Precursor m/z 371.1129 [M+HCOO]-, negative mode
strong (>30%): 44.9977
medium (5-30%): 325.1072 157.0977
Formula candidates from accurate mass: C14H19ClN4O3 (+0.4 ppm), C13H19N4O4P (+0.9 ppm), C10H17F3N6OS (+3.2 ppm), C9H19ClF4N4O2 (+4.4 ppm); 30 CHNOPSFCl formulas within 5 ppm
State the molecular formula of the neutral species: C14H19ClN4O3
Main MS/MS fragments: 325.1072 C14H18ClN4O3-; 157.0977 C7H13N2O2-
How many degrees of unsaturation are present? 7
Best-matching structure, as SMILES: c1(CNC(=O)N2CC(O)C(CC(=O)NC)C2)ncccc1Cl
Which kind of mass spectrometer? Orbitrap ID-X
Which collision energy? merged NCE 15/20/60
